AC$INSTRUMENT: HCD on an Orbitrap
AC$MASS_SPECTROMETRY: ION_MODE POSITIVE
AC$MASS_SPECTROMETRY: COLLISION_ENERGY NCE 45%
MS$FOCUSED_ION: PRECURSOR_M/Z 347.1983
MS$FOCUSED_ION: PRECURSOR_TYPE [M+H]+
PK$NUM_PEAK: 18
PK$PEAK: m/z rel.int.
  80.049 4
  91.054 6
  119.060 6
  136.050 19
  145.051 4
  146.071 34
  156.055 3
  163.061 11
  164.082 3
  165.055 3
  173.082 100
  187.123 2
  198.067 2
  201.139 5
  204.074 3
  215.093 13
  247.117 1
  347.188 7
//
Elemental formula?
C20H22N6
What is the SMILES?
CC(C)(C)c1nc2ccccc2n1C1CN(c2nccn3nccc23)C1
